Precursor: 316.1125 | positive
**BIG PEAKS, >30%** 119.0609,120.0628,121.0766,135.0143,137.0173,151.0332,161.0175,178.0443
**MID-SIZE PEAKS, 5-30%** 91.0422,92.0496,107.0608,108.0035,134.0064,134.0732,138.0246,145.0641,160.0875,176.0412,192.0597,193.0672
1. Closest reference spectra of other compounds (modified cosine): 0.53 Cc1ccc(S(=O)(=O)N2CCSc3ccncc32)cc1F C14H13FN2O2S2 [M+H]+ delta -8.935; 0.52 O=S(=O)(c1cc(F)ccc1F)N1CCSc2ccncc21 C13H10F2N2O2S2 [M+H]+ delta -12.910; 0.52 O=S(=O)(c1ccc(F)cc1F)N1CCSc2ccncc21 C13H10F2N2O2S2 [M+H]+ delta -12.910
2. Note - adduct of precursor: [M+H]+
3. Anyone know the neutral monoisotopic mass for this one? 315.1041
4. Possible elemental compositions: C13H18FN3O3S (-0.2 ppm), C9H17N9S2 (+1.2 ppm), C16H14F5N (+1.9 ppm), C16H17N3O2S (+3.4 ppm), C18H15F2NO2 (-5.9 ppm); 49 CHNOPSFCl formulas within 10 ppm
5. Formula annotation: C16H17N3O2S
6. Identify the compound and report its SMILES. COc1ccc(OCc2nc(-c3cn(C)nc3C)cs2)cc1
7. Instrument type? Bruker timsTOF Pro 2
8. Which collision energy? 60 eV
9. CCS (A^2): 183.5
